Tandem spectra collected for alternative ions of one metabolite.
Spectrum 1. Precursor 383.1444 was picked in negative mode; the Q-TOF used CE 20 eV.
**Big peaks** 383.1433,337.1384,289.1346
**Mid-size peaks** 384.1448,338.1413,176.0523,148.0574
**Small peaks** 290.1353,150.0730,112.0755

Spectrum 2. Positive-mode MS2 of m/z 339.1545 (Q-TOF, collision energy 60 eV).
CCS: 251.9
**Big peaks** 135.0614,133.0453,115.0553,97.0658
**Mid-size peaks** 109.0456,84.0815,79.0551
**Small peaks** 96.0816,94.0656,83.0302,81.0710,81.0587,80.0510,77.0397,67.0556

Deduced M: 338.1462 from 383.1444 as [M+HCOO]-, 338.1472 from 339.1545 as [M+H]+.
State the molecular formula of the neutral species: C17H23FN2O2S
Q: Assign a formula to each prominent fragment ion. from the [M+H]+ precursor, 135.0614 C9H8F+, 133.0453 C9H6F+, 109.0456 C7H6F+, 97.0658 C6H9O+, 84.0815 C5H10N+
Best-matching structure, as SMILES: c12ccc(F)cc1C(NC(=O)NCC1(SC)CCOCC1)CC2
Structure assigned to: 3-(6-fluoro-2,3-dihydro-1H-inden-1-yl)-1-{[4-(methylsulfanyl)oxan-4-yl]methyl}urea
